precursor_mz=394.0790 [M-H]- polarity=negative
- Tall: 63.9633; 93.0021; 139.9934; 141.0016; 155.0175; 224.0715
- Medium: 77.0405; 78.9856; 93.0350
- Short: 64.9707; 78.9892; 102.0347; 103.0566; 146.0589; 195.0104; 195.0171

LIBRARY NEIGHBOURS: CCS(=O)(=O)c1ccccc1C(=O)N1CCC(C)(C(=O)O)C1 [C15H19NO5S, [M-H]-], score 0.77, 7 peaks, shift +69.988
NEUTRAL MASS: 395.0861
FORMULA: C18H21NO5S2
PRECURSOR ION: C18H20NO5S2-
FRAGMENTS: 155.0175 C7H7O2S-, 93.0021 C2H5O2S-, 63.9633 O2S-
SMILES: CCS(=O)(=O)c1ccccc1C(=O)NC(C)c1ccc(S(C)(=O)=O)cc1
NAME: 2-(ethanesulfonyl)-N-[1-(4-methanesulfonylphenyl)ethyl]benzamide
INSTRUMENT: Bruker timsTOF Pro 2
COLLISION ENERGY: 60 eV
CCS: 191.5
